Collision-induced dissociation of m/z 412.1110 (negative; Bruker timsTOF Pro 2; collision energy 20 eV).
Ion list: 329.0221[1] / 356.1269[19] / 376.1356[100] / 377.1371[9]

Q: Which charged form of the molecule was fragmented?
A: [M+Cl]-
Q: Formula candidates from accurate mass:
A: C18H21ClFN5O (-0.7 ppm), C13H23F4N3O3S (+5.2 ppm), C22H15N7 (+7.2 ppm), C12H28ClN3O6S (+7.6 ppm); 100 CHNOPSFCl formulas within 10 ppm
Q: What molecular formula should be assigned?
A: C18H21ClFN5O
Q: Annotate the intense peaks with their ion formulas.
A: 376.1356 C18H20ClFN5O-; 356.1269 C18H19ClN5O-
Q: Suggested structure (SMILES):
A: O=C(CN1CCCC(c2nncn2C2CC2)C1)Nc1cc(Cl)ccc1F
